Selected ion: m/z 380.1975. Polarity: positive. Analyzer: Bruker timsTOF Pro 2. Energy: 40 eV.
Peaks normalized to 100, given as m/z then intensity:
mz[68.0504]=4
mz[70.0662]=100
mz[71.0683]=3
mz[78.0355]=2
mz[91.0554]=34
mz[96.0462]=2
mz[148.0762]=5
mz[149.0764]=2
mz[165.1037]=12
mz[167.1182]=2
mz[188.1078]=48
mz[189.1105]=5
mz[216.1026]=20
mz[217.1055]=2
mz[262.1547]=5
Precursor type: [M+H]+. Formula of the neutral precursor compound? C22H25N3O3. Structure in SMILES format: O=C(C1CCCN1C(=O)Cc1ccccc1)N1CCC(Oc2ccccn2)C1.
